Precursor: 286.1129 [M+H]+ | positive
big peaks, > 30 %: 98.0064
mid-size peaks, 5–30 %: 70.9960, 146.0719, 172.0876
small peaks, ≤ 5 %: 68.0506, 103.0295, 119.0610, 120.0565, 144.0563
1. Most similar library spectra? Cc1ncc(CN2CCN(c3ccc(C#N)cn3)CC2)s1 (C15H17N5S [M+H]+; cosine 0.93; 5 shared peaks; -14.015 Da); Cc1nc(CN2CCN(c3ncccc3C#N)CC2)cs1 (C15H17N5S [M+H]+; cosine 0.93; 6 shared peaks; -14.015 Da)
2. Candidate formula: C14H15N5S
3. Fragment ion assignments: 172.0876 C10H10N3+; 146.0719 C8H8N3+; 98.0064 C4H4NS+
4. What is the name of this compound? 6-{4-[(1,3-thiazol-5-yl)methyl]piperazin-1-yl}pyridine-3-carbonitrile
5. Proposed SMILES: N#Cc1ccc(N2CCN(Cc3cncs3)CC2)nc1
6. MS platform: Bruker timsTOF Pro 2
7. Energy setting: 40 eV
8. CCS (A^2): 171.5
